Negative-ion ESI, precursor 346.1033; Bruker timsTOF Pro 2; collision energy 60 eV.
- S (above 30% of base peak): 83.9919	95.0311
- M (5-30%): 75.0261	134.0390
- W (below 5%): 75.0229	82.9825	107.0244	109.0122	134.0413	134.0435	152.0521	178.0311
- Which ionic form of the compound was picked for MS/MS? [M-H]-
- Empirical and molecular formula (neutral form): C17H18FN3O2S
- formula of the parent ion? C17H17FN3O2S-
- Give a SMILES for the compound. O=C(CNC(=O)c1cccc(F)c1)NC1(c2nccs2)CCCC1
